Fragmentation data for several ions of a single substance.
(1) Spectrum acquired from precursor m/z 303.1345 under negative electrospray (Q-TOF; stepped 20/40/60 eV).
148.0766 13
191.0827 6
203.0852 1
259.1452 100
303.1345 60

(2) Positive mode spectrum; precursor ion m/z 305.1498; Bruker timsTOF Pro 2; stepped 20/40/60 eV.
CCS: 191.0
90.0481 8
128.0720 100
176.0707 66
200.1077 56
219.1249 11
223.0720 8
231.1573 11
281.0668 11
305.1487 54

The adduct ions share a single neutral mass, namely 304.1418 from 303.1345 as [M-H]-; 304.1425 from 305.1498 as [M+H]+.
FORMULA	C16H20N2O4
FRAGMENTS	from the [M-H]- precursor, 259.1452 C15H19N2O2-; 191.0827 C10H11N2O2-; 148.0766 C9H10NO-
NAME	1-[4-(acetamidomethyl)benzoyl]-3-methylpyrrolidine-3-carboxylic acid
SMILES	CC(=O)NCc1ccc(C(=O)N2CCC(C)(C(=O)O)C2)cc1
